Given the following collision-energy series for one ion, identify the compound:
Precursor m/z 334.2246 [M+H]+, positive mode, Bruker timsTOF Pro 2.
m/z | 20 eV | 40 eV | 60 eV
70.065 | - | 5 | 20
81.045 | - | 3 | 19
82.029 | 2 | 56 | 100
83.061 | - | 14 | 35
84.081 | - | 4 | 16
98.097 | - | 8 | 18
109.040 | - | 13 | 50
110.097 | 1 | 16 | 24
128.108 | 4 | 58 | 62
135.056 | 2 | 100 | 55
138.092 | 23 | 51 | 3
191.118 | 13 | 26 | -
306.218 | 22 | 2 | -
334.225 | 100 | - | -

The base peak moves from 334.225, C17H28N5O2+, at the lowest energy to 82.029, C4H4NO+, at the highest.
{"fragments": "138.092 C8H12NO+; 128.108 C7H14NO+; 110.097 C7H12N+; 98.097 C6H12N+; 84.081 C5H10N+; 82.029 C4H4NO+; 81.045 C4H5N2+; 70.065 C4H8N+", "formula": "C17H27N5O2", "smiles": "CC1CN(Cc2cn(Cc3coc(C(C)(C)C)n3)nn2)CC(C)O1", "name": "(2R,6S)-4-({1-[(2-tert-butyl-1,3-oxazol-4-yl)methyl]-1H-1,2,3-triazol-4-yl}methyl)-2,6-dimethylmorpholine"}
